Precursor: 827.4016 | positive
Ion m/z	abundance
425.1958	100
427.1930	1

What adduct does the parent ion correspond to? [2M+Na]+. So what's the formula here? C21H27FN4O3. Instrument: Bruker timsTOF Pro 2. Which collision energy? 40 eV. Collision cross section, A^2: 270.5.
